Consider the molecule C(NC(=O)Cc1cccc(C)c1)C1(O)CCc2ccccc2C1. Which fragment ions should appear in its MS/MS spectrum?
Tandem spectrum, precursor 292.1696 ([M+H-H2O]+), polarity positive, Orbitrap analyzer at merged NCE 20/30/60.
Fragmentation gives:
105.069	69
115.054	50
128.062	454
134.096	97
141.069	21
143.085	999
145.064	25
160.112	26
162.091	29
292.170	80
